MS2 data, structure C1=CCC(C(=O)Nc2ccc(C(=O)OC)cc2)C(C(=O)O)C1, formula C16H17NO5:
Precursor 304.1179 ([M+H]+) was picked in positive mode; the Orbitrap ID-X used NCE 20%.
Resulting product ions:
m/z (Th)	rel. int.	ion
79.054	0.06	C6H7+
81.070	0.19	C6H9+
97.065	0.02	C6H9O+
120.044	0.08	C7H6NO+
125.060	0.04	C7H9O2+
152.070	0.59	C8H10NO2+
153.054	0.12	C8H9O3+
178.050	0.10	C9H8NO3+
258.112	0.06	C15H16NO3+
286.107	1.00	C16H16NO4+
